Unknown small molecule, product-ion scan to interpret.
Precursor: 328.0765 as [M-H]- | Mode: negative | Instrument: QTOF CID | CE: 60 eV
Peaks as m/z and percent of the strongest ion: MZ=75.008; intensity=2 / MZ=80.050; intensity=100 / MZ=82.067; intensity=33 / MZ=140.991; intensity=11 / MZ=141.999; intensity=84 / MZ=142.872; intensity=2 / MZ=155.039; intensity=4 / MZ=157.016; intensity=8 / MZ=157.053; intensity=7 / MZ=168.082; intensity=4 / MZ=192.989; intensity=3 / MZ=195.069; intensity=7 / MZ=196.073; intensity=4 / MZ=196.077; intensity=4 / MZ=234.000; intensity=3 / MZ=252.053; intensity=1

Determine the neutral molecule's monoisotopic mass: 329.0830. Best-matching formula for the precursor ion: C15H16ClFNO4-. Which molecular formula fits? C15H17ClFNO4. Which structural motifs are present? carboxylic acid; amide; methoxy; benzene ring; pyrrolidine; aryl fluoride; aryl chloride. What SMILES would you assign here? c1(C(=O)N2CCCC2(COC)C(=O)O)ccc(C)c(Cl)c1F.
